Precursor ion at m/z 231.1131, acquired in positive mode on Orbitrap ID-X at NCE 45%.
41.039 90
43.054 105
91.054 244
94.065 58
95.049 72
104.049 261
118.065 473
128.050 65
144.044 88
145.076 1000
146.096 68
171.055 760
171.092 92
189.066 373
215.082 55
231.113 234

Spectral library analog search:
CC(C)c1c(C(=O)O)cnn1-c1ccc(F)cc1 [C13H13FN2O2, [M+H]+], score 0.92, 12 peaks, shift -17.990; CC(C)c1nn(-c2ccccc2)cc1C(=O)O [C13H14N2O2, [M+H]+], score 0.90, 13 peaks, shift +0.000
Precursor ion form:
[M+H]+
What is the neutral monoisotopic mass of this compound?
230.1055
Identify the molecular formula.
C13H14N2O2
Determine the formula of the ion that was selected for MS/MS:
C13H15N2O2+
Determine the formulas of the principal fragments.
189.066 C10H9N2O2+; 171.092 C11H11N2+; 171.055 C10H7N2O+; 145.076 C9H9N2+; 43.054 C3H7+
Top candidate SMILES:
CC(C)c1c(C(=O)O)cnn1-c1ccccc1
